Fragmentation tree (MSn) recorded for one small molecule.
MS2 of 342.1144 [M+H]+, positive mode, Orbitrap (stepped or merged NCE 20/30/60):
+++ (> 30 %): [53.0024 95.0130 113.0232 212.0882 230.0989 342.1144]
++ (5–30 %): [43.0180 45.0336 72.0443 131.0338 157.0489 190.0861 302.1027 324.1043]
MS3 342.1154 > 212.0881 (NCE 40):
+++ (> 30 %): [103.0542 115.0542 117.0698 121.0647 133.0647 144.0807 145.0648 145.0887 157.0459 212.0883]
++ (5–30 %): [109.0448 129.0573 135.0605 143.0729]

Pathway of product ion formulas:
C16H18F2NO5+ -(C5H6O4)-> C11H12F2NO+
Formula: C16H17F2NO5
Smiles: O=C(O)C1(C(=O)N2CCOC(c3cccc(OC(F)F)c3)C2)CC1
